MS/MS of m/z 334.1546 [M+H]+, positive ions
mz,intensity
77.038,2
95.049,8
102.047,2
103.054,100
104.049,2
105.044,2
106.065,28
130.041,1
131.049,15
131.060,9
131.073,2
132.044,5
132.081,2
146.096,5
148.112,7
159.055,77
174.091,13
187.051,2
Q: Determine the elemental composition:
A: C20H19N3O2
Q: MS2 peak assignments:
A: 159.055 C9H7N2O+; 106.065 C7H8N+; 103.054 C8H7+
Q: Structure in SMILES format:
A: O=C(Cc1n[nH]c(=O)c2ccccc12)N1CC(C)Cc2ccccc21
Q: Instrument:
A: Orbitrap ID-X
Q: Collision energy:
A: NCE 60%
